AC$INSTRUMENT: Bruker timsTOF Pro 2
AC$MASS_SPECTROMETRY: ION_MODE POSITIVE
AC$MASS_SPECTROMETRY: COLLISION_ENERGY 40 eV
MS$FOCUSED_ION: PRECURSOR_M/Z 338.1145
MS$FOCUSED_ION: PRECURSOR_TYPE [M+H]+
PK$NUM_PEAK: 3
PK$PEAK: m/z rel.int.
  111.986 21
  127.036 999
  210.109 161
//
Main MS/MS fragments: 210.109 C12H14F2N+; 127.036 C7H5F2+
Empirical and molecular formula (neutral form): C16H17F2N3OS
Unsaturation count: 9
Translate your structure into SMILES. O=C(NC1CCN(Cc2ccc(F)c(F)c2)CC1)c1cscn1
Compound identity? N-{1-[(3,4-difluorophenyl)methyl]piperidin-4-yl}-1,3-thiazole-4-carboxamide
